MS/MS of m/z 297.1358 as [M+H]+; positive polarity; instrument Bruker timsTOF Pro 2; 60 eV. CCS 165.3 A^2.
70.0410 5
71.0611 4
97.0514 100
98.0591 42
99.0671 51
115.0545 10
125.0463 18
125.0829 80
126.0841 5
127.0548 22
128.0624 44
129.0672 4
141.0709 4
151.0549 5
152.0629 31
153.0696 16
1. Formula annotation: C16H16N4O2
2. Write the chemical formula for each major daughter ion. 152.0629 C12H8+; 128.0624 C10H8+; 125.0829 C5H9N4+; 99.0671 C3H7N4+; 97.0514 C3H5N4+
3. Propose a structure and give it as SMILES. CC(Oc1cccc2ccccc12)C(=O)Nc1ncnn1C
4. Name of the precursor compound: N-(1-methyl-1H-1,2,4-triazol-5-yl)-2-(naphthalen-1-yloxy)propanamide
